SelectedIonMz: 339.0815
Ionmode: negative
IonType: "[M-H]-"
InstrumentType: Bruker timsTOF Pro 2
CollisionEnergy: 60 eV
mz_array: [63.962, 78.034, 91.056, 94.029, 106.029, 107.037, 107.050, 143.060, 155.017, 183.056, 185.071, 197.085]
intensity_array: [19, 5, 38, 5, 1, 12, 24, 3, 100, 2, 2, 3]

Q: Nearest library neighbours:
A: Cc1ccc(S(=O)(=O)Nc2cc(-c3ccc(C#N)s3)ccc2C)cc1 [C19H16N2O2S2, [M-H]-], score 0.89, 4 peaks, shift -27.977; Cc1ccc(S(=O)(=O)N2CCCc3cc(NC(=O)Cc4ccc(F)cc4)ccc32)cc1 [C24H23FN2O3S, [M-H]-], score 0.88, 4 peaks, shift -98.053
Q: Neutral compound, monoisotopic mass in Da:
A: 340.0882
Q: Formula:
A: C18H16N2O3S
Q: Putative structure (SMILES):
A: c1(Oc2ccncc2)ccc(NS(=O)(=O)c2cccc(C)c2)cc1
